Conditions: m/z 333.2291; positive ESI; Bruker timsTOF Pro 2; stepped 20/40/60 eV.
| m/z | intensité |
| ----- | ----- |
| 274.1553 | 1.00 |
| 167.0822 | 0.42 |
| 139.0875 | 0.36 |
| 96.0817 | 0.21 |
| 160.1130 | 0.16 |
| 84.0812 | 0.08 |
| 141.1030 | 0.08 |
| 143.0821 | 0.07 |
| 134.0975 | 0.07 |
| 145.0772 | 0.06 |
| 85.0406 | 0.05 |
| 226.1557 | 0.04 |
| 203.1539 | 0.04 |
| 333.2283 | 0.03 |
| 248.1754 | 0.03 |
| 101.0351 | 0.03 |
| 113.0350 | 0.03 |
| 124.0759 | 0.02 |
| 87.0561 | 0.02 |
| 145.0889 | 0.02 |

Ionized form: [M+H]+. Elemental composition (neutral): C18H28N4O2. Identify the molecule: 1-(2-{4-[(4-methylphenyl)amino]piperidin-1-yl}acetyl)-3-propylurea. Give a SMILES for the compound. CCCNC(=O)NC(=O)CN1CCC(Nc2ccc(C)cc2)CC1.
